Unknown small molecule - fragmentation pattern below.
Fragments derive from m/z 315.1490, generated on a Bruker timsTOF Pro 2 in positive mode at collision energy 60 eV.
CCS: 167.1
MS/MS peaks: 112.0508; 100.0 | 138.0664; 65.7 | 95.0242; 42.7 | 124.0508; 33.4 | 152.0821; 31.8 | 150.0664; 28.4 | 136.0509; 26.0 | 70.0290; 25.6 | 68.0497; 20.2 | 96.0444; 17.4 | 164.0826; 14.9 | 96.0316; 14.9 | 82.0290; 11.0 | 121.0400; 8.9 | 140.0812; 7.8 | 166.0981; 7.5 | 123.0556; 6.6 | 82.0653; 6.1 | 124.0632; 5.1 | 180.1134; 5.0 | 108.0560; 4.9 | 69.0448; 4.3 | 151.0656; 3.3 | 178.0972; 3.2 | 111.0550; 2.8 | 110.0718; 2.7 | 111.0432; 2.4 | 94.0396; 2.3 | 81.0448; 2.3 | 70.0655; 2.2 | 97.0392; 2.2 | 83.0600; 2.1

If [M+H]+ is correct, the neutral compound is 315.1490 - 1.0073 = 314.1417 Da.
Mass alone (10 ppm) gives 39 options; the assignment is C13H22N4O3S, error +1.5 ppm, RDBE 5.
Given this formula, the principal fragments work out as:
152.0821 C7H10N3O+, loss of C6H13NO2S
150.0664 C7H8N3O+, loss of C6H15NO2S
138.0664 C6H8N3O+, loss of C7H15NO2S
124.0508 C5H6N3O+, loss of C8H17NO2S
95.0242 C4H3N2O+, loss of C9H20N2O2S
Bond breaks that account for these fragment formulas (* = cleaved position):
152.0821 *CN(*)c1nccc(OCC)n1
150.0664 *CN(*)c1nccc(OCC)n1
138.0664 *N(*)c1nccc(OCC)n1
95.0242 *Oc1ccnc(*)n1
This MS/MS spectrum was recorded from CCOc1ccnc(N2CCN(S(=O)(=O)CC)CC2C)n1, which has the formula C13H22N4O3S.
